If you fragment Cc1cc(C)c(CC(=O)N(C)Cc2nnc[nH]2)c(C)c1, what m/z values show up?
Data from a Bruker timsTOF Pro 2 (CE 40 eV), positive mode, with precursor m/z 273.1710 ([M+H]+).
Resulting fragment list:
peak_mz,Abundance,annotation
70.041,0.21,C2H4N3+
91.055,0.04,C7H7+
105.070,0.10,C8H9+
113.083,0.16,C4H9N4+
115.055,0.02,C9H7+
117.070,0.03,C9H9+
118.078,0.02,C9H10+
133.102,1.00,C10H13+
Ion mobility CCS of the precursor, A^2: 165.9
